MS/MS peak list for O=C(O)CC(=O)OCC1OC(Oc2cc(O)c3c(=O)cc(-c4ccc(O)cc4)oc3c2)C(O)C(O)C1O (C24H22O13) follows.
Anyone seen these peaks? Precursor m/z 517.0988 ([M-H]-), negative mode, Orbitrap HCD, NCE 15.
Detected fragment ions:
269.0444 | 100 (C15H9O5-)
311.0551 | 6 (C17H11O6-)
